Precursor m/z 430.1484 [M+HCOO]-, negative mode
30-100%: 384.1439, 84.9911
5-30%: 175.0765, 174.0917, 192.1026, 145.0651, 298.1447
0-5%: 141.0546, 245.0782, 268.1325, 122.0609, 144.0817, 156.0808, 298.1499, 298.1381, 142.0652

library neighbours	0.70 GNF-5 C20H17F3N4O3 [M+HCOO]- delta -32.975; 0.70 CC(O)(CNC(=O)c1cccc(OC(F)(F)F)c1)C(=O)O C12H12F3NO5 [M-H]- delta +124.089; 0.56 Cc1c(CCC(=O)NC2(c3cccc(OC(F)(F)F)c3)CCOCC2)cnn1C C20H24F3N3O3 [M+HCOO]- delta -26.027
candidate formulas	C19H22F3NO4 (+0.3 ppm), C17H25ClFN5S (-0.3 ppm), C25H23NOS (+0.4 ppm), C10H21F6N7S (+4.8 ppm); 93 CHNOPSFCl formulas within 10 ppm
formula	C19H22F3NO4
fragments	384.1439 C19H21F3NO4-, 298.1447 C18H20NO3-, 268.1325 C15H17F3N-, 192.1026 C11H14NO2-, 175.0765 C11H11O2-, 174.0917 C11H12NO-, 145.0651 C10H9O-, 84.9911 CF3O-
neutral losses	CH2O2 (formic acid from the adduct) to 384.1439
smiles	O=C(NC1(c2cccc(OC(F)(F)F)c2)CCOCC1)C1CC12CCOC2
instrument	Bruker timsTOF Pro 2
collision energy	40 eV
ccs	195.0
